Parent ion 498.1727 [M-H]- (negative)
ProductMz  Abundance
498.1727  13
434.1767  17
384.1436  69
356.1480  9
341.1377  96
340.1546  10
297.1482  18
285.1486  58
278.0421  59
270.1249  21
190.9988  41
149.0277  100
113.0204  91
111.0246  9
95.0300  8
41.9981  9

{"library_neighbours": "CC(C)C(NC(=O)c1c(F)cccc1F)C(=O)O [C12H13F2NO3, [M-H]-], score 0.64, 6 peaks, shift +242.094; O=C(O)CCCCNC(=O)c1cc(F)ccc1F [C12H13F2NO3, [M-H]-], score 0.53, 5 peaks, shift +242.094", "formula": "C27H27F2NO6", "precursor_ion": "C27H26F2NO6-", "name": "Firategrast", "smiles": "c1cc(F)c(C(=O)NC(Cc2ccc(-c3c(OC)cc(COCC)cc3OC)cc2)C(=O)O)c(F)c1", "instrument": "Orbitrap ID-X", "collision_energy": "NCE 30"}
